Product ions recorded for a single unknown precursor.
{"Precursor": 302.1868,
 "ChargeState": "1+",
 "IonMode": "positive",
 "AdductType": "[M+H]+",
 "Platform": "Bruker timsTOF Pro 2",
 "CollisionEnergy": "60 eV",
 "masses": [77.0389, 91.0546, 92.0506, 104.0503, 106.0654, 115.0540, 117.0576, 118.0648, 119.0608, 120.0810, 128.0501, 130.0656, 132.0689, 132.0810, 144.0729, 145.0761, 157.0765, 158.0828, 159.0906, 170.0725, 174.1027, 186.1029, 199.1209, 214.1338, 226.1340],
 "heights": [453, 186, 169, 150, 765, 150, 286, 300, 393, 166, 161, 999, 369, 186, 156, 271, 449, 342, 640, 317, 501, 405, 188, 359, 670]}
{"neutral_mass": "301.1790", "precursor_ion": "C17H24N3O2+", "fragments": "226.1340 C14H16N3+; 174.1027 C10H12N3+; 159.0906 C10H11N2+", "diagnostic_ions": "77.0389 = phenyl", "formula": "C17H23N3O2", "rdbe": "8", "groups": "amide; methoxy; benzene ring; pyrazole", "smiles": "C(OC)C(=O)Nc1c(C)c(C(C)(C)C)nn1-c1ccccc1", "name": "N-(3-tert-butyl-4-methyl-1-phenyl-1H-pyrazol-5-yl)-2-methoxyacetamide"}
